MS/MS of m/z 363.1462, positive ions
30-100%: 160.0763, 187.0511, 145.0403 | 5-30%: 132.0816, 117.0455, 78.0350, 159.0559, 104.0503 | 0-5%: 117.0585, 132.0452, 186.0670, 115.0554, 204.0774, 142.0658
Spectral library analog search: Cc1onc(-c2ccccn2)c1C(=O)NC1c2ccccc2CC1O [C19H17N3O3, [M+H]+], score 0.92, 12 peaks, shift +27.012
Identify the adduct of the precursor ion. [M+H]+
Empirical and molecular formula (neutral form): C20H18N4O3
What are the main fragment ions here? 187.0511 C10H7N2O2+, 160.0763 C10H10NO+, 145.0403 C8H5N2O+, 132.0816 C9H10N+, 117.0455 C7H5N2+
Substructure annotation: amide; lactam; benzene ring; pyridine
Structure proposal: c1(C)onc(-c2ccccn2)c1C(=O)NC1CC(=O)N(c2ccccc2)C1
Record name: 5-methyl-N-(5-oxo-1-phenylpyrrolidin-3-yl)-3-(pyridin-2-yl)-1,2-oxazole-4-carboxamide
Instrument: Bruker timsTOF Pro 2
Energy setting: 40 eV
Collision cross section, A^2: 188.7
